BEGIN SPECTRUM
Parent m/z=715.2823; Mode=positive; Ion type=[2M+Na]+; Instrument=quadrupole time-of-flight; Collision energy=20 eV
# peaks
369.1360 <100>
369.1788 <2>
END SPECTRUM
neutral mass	346.1463
formula	C17H22N4O2S
